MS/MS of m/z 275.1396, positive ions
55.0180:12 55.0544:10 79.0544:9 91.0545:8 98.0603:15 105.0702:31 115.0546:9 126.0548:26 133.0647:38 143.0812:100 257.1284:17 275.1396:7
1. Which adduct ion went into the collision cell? [M+H]+
2. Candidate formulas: C8H18N8OS (-0.4 ppm), C7H20ClFN6O2 (+1.1 ppm), C12H19FN2O4 (-2.0 ppm), C15H18N2O3 (+2.1 ppm), C12H22ClF3O (+4.4 ppm); 9 CHNOPSFCl formulas within 5 ppm
3. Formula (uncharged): C15H18N2O3
4. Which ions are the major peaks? 257.1284 C15H17N2O2+; 143.0812 C6H11N2O2+; 133.0647 C9H9O+; 126.0548 C6H8NO2+; 105.0702 C8H9+
5. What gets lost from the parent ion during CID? H2O (water) to 257.1284
6. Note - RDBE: 8
7. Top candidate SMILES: O=C1CC(C(=O)NC2c3ccccc3CC2O)CCN1
8. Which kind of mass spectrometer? Orbitrap ID-X
9. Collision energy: stepped or merged NCE 15/20/60
